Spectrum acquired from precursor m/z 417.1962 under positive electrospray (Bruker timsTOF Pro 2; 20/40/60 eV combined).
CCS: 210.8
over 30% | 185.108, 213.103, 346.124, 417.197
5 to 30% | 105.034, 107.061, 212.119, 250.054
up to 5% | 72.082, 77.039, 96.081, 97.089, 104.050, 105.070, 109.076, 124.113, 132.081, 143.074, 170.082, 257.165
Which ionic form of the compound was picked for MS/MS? [M+H]+. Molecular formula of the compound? C21H28N4O3S. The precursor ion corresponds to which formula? C21H29N4O3S+. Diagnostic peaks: 105.034 = benzoyl. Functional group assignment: amide, sulfone, tertiary amine, benzene ring, pyrrolidine, pyrazole. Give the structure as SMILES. Cc1cc(C)n(Cc2ccc(C(=O)NC3CS(=O)(=O)CC3N3CCCC3)cc2)n1. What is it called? 4-[(3,5-dimethyl-1H-pyrazol-1-yl)methyl]-N-[1,1-dioxo-4-(pyrrolidin-1-yl)-1lambda6-thiolan-3-yl]benzamide.
